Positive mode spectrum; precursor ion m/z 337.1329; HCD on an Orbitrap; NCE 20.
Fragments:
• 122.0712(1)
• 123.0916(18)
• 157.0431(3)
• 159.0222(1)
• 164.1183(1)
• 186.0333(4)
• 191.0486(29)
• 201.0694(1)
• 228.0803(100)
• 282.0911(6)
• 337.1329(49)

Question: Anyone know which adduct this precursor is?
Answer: [M+H]+
Question: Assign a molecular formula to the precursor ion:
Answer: C15H21N4O3S+
Question: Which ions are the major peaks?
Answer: 228.0803 C9H14N3O2S+; 186.0333 C6H8N3O2S+; 123.0916 C7H11N2+
Question: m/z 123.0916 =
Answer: C7H11N2+
Question: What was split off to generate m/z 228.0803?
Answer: C6H7NO
Question: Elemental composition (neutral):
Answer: C15H20N4O3S
Question: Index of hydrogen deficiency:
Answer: 8
Question: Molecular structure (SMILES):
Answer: O(c1ccnc(C)c1)C1CN(S(=O)(=O)c2cn(C(C)C)cn2)C1
